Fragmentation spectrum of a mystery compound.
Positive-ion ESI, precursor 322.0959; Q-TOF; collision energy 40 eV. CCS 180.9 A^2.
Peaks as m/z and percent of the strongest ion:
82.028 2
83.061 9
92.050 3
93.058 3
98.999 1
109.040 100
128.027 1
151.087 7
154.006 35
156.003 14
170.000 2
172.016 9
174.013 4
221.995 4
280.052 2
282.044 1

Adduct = [M+H]+
Formula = C15H16ClN3O3
Groups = carboxylic acid, amide, benzene ring, pyrazole, aryl chloride
Smiles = Cc1c(C(=O)Nc2ccc(C(=O)O)c(Cl)c2)cnn1C(C)C
